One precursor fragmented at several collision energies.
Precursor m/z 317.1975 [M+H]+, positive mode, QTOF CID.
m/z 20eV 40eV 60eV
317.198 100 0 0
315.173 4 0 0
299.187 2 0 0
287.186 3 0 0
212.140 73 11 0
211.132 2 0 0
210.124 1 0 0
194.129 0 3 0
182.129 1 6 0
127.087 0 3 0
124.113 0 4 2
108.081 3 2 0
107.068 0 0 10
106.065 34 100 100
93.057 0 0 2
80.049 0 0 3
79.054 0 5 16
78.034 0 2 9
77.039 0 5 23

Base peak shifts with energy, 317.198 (C17H25N4O2+) first, then 106.065 (C7H8N+) at the top of the ramp.
fragments	212.140 C10H18N3O2+, 106.065 C7H8N+, 77.039 C6H5+
formula	C17H24N4O2
smiles	COCCn1cc(C2OCCC2NCc2cnccc2C)cn1
